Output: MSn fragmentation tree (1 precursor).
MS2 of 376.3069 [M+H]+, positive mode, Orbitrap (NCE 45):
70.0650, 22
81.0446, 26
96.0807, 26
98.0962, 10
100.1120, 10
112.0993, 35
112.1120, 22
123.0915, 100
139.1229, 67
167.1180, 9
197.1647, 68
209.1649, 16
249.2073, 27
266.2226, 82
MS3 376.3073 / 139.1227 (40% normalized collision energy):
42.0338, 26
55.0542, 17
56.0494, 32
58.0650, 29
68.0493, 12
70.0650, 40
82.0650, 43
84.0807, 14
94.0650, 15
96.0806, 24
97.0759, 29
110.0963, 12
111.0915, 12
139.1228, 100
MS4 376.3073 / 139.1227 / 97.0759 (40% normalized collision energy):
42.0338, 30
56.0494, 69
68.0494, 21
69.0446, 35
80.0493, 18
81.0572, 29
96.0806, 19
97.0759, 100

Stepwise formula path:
C21H38N5O+, minus C13H23N3O gives C8H15N2+, minus C3H6 gives C5H9N2+
1. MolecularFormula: C21H37N5O
2. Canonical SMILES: C1CCN(C(C)C(=O)N2CCCCCC2)CCN1Cc1nccn1C(C)C
